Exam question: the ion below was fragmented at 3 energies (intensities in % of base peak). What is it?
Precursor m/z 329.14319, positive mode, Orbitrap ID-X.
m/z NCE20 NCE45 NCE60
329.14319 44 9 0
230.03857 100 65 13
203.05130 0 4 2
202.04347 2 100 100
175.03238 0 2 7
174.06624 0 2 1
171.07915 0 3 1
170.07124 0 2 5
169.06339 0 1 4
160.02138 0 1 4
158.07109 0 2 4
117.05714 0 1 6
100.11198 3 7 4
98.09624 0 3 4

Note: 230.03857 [C11H8N3OS+] is the top peak at low CE, replaced by 202.04347 [C10H8N3S+] once the energy is high.
Q: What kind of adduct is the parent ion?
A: [M+H]+
Q: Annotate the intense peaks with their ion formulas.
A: 230.03857 C11H8N3OS+; 202.04347 C10H8N3S+
Q: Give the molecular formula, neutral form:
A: C17H20N4OS
Q: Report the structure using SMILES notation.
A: N1(C(=O)CSc2ccc(-c3cccnc3)nn2)CCC(C)CC1
